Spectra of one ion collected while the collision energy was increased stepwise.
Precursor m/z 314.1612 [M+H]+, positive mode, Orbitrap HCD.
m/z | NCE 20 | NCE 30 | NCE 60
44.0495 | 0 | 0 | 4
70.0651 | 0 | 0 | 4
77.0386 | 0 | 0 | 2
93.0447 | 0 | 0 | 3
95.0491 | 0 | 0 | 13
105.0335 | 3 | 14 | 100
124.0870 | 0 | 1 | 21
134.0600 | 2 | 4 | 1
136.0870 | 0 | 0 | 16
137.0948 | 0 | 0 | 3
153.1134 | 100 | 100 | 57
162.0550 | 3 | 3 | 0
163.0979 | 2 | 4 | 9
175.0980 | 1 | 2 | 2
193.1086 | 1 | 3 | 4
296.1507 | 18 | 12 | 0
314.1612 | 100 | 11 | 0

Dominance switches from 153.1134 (C7H13N4+) to 105.0335 (C7H5O+) across the collision energy range.
{"formula": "C16H19N5O2", "smiles": "CN(C)c1ccnc(CNC(=O)CNC(=O)c2ccccc2)n1"}
